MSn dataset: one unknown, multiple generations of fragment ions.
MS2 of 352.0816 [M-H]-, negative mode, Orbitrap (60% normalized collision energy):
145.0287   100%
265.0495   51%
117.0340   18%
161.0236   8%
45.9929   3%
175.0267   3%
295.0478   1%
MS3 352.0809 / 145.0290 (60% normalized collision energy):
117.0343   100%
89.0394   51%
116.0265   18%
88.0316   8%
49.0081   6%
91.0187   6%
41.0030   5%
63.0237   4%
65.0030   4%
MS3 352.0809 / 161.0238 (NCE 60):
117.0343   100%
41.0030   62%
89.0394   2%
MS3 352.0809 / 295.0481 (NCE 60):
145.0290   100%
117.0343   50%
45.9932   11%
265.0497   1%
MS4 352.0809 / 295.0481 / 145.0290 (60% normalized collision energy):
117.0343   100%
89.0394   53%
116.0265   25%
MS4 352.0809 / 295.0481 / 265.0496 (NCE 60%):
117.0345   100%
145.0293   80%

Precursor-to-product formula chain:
C19H14NO6-, minus C10H9NO4 gives C9H5O2-
C19H14NO6-, minus C10H9NO3 gives C9H5O3-
C19H14NO6-, minus C3H5O gives C16H9NO5-, minus C7H4NO3 gives C9H5O2-
C19H14NO6-, minus C3H5O gives C16H9NO5-, minus NO gives C16H9O4-
Which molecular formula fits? C19H15NO6. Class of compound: Phenylpropanoids and polyketides > Coumarins and derivatives > Hydroxycoumarins. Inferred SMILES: O=c1oc2ccccc2c(O)c1C(CC(C)=O)c1ccc([N+](=O)[O-])cc1. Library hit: Acenocoumarol.
